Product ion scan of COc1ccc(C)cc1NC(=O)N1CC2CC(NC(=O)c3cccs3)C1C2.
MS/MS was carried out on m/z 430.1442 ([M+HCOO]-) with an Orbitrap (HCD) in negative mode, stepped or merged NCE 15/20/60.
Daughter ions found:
(384.139 : 100) | (121.053 : 74) "C7H7NO-" | (82.995 : 17) "C4H3S-" | (41.998 : 12) "CNO-" | (44.998 : 11) | (136.076 : 8) "C8H10NO-" | (300.135 : 2) "C16H18N3O3-"
